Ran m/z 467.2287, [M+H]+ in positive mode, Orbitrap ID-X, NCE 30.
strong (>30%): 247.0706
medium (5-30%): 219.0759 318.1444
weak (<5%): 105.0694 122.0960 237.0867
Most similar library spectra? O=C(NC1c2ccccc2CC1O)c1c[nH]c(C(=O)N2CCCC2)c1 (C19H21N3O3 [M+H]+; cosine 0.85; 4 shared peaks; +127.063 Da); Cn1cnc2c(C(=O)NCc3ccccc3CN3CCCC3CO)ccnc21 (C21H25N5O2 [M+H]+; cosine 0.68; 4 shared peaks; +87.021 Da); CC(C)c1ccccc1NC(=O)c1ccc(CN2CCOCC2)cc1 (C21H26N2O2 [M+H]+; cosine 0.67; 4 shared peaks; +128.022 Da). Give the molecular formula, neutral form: C25H30N4O5. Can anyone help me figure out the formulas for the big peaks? 318.1444 C16H20N3O4+, 247.0706 C12H11N2O4+, 219.0759 C11H11N2O3+. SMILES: COc1cc2ncn(CC(=O)NC(C(=O)NCCc3ccccc3)C(C)C)c(=O)c2cc1OC.
